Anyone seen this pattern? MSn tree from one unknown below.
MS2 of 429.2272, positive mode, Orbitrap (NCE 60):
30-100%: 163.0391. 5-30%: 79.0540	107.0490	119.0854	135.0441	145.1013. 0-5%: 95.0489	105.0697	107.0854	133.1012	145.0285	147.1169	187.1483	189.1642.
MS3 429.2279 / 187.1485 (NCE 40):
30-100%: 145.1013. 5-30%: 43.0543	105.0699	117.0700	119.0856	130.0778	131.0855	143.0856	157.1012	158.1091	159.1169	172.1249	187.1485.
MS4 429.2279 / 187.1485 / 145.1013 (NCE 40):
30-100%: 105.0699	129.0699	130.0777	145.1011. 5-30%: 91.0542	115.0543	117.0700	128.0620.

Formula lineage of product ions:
C25H33O6+, minus C11H14O6 gives C14H19+, minus C3H6 gives C11H13+
adduct	[M+H-H2O]+
formula	C25H34O7
smiles	CC(=O)OC1C(O)CC2(C)C(CCC(C)C23Cc2c(O)cc(CO)c(C=O)c2O3)C1(C)C
